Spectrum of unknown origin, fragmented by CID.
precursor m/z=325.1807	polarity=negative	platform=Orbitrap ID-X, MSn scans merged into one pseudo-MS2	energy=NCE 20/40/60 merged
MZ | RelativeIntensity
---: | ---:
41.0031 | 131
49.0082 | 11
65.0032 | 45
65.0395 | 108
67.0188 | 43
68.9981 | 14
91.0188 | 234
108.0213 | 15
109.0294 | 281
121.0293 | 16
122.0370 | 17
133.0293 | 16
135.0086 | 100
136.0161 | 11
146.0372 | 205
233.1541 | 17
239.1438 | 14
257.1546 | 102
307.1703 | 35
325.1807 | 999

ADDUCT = [M-H]-
FORMULA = C21H26O3
SMILES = c1ccc(O)c(C(=O)CCCCCCCCc2ccccc2)c1O
NAME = Malabaricone a
REPORTED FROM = Myristica malabarica, Myristica dactyloides, Myristica maingayi and others
